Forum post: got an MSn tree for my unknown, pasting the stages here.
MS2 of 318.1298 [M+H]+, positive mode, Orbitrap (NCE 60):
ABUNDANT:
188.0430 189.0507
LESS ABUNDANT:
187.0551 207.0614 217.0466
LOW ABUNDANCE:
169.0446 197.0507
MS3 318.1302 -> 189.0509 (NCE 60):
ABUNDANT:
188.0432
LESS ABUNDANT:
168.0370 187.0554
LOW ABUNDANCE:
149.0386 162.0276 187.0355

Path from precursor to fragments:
C18H18F2NO2+ -(C6H11NO2)-> C12H7F2+
1. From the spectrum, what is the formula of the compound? C18H17F2NO2
2. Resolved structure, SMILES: O=C(c1cccc(-c2c(F)cccc2F)c1)N1CCCC(O)C1
